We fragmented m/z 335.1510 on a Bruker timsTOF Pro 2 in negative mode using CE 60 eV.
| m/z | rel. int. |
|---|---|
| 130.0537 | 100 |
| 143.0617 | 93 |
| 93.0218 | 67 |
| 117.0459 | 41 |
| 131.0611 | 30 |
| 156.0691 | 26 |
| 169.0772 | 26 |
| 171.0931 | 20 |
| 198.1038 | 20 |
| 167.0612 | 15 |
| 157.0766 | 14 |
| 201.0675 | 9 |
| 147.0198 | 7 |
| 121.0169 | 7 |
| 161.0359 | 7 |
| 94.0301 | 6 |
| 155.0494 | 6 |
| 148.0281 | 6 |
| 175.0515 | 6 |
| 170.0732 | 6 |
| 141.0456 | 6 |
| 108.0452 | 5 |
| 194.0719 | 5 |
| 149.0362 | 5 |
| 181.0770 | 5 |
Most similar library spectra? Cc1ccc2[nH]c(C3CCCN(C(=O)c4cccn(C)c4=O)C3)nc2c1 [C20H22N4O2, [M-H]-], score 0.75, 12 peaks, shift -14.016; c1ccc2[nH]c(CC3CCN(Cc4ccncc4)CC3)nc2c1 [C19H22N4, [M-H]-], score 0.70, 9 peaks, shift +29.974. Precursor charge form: [M-H]-. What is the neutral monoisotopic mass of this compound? 336.1586. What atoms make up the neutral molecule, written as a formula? C19H20N4O2. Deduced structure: COc1ccc(C(=O)N2CCCC(c3nc4ccccc4[nH]3)C2)cn1. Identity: 2-[1-(6-methoxypyridine-3-carbonyl)piperidin-3-yl]-1H-1,3-benzodiazole.
